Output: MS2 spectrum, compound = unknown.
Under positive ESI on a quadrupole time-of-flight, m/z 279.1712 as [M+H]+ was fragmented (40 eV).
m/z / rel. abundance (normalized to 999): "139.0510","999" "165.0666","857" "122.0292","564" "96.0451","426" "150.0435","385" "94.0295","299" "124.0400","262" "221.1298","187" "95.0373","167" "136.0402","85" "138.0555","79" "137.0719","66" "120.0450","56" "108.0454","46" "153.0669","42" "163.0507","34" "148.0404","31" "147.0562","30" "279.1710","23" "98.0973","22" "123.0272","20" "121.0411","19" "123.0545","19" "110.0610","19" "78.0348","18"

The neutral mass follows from [M+H]+ as 279.1712 - 1.0073 = 278.1639 Da.
Candidates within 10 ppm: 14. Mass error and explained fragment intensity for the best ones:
C8H22N8OS +0.7 ppm, 26%
C15H22N2O3 +3.2 ppm, 86%
C9H23N6O2P +6.9 ppm, 27%
C8H19FN8O2 +8.7 ppm, 26%
Scoring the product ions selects C15H22N2O3 (mass error +3.2 ppm, RDBE 6).
Interpreting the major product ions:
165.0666 C8H9N2O2+, loss of C7H14O
150.0435 C7H6N2O2+, loss of C8H17O
139.0510 C6H7N2O2+, loss of C9H16O
96.0451 C5H6NO+, loss of C10H17NO2
94.0295 C5H4NO+, loss of C10H19NO2
Cleavage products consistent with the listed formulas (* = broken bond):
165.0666 *CC(*)NC(=O)c1cncc(O)c1
150.0435 *C(*)NC(=O)c1cncc(O)c1
139.0510 *NC(=O)c1cncc(O)c1
96.0451 *c1cncc(O)c1
Spectrum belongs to N-(2,2-diethyl-3-methoxycyclobutyl)-5-hydroxypyridine-3-carboxamide (C15H22N2O3); structure given as CCC1(CC)C(NC(=O)c2cncc(O)c2)CC1OC.
